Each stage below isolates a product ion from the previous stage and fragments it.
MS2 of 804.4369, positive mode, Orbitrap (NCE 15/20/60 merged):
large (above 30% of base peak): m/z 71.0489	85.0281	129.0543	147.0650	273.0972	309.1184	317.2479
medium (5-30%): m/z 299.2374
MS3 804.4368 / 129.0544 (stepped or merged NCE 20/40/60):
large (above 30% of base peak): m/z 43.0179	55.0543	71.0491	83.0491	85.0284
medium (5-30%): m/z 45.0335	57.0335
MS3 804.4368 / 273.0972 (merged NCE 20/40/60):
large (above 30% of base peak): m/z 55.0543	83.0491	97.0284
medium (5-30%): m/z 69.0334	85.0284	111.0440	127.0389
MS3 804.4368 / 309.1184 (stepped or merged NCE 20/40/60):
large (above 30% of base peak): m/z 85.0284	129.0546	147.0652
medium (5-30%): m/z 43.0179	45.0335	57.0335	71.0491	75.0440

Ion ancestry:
C39H66NO16+, minus C33H57NO13 gives C6H9O3+
C39H66NO16+, minus C27H49NO9 gives C12H17O7+
C39H66NO16+, minus C27H45NO7 gives C12H21O9+
Q: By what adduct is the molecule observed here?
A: [M+NH4]+
Q: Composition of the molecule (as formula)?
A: C39H62O16
Q: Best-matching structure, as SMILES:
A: CC(=O)C1=CCC2C3CCC4CC(OC5OC(CO)C(OC6OC(C)C(O)C(O)C6O)C(O)C5OC5OC(CO)C(O)C(O)C5O)CCC4(C)C3CCC12C
